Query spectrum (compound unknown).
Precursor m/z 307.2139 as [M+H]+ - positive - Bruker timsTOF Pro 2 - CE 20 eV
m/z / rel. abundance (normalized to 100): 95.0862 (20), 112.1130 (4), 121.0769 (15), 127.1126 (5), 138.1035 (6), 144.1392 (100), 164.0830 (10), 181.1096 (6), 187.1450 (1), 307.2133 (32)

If [M+H]+ is correct, the neutral compound is 307.2139 - 1.0073 = 306.2066 Da.
Exam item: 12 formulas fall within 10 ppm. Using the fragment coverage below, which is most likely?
C14H31N2O3P -2.0 ppm, 91%
C16H26N4O2 +3.4 ppm, 100%
C11H27ClN8 +6.2 ppm, 87%
Best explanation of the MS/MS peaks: C16H26N4O2 (+3.4 ppm, RDBE 6).
Consistent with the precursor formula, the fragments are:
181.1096 C8H13N4O+, loss of C8H14O
164.0830 C8H10N3O+, loss of C8H17NO
144.1392 C8H18NO+, loss of C8H9N3O
121.0769 C7H9N2+, loss of C9H18N2O2
95.0862 C7H11+, loss of C9H16N4O2
Parts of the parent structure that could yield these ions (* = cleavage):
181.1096 *NC(=O)NC1CCc2cn[nH]c2C1
164.0830 *C(=O)NC1CCc2cn[nH]c2C1
144.1392 *NC1CCC(COC)CC1
121.0769 *C1CCc2cn[nH]c2C1
Matched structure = 1-[4-(methoxymethyl)cyclohexyl]-3-(4,5,6,7-tetrahydro-1H-indazol-6-yl)urea, C16H26N4O2, COCC1CCC(NC(=O)NC2CCc3cn[nH]c3C2)CC1
